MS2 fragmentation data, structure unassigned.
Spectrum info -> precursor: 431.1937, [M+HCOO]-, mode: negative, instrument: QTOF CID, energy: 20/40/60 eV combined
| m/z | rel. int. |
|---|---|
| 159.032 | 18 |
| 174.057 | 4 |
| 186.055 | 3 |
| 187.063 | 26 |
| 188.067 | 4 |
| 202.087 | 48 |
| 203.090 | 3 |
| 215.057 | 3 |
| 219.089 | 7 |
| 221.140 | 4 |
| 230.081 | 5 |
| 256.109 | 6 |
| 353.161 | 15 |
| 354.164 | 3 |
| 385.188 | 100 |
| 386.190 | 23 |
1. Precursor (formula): C21H27N4O6-
2. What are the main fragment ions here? 385.188 C20H25N4O4-; 202.087 C12H12NO2-; 187.063 C9H7N4O-
3. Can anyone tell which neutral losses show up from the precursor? CH2O2 (formic acid from the adduct) to 385.188
4. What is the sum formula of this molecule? C20H26N4O4
5. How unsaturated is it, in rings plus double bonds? 10
6. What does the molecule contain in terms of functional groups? amide, methoxy, benzene ring, pyrrolidine, pyrazole
7. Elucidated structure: COc1ccc(C(=O)N2CCCC2C(=O)NCc2cc(C)nn2C)c(OC)c1
